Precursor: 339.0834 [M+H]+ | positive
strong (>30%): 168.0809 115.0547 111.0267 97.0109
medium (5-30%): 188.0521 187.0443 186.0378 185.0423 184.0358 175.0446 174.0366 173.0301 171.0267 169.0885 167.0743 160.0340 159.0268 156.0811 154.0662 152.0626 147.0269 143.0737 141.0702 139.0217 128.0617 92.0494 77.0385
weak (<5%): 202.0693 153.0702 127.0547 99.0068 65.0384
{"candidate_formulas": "C15H18N2O3S2 (+0.7 ppm), C11H22F3O2PS2 (+3.0 ppm), C11H17F2N4O2PS (-4.9 ppm), C8H10ClF3N10 (+9.1 ppm), C11H19F4O3PS (+9.6 ppm); 108 CHNOPSFCl formulas within 10 ppm", "formula": "C15H18N2O3S2", "precursor_ion": "C15H19N2O3S2+", "fragments": "139.0217 C7H7OS+; 111.0267 C6H7S+; 97.0109 C5H5S+; 92.0494 C6H6N+; 77.0385 C6H5+", "diagnostic_ions": "77.0385 = phenyl", "smiles": "CN(C)S(=O)(=O)c1cccc(NC(=O)CCc2ccsc2)c1", "instrument": "Bruker timsTOF Pro 2", "collision_energy": "60 eV", "ccs": "175.2"}
